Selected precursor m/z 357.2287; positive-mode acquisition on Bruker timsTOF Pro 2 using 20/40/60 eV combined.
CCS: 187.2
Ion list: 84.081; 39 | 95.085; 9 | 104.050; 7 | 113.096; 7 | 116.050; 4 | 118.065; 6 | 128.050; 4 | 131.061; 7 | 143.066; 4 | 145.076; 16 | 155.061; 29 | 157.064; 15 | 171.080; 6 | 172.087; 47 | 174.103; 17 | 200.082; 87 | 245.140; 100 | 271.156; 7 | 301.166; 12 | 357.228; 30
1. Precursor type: [M+H]+
2. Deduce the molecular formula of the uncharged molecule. C20H28N4O2
3. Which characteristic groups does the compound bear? amide; aniline nitrogen; benzene ring; pyrazole
4. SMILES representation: CCN(C(=O)c1cccc(Nc2cnn(C)c2)c1)C1CCOC(C)(C)C1
5. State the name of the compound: N-(2,2-dimethyloxan-4-yl)-N-ethyl-3-[(1-methyl-1H-pyrazol-4-yl)amino]benzamide
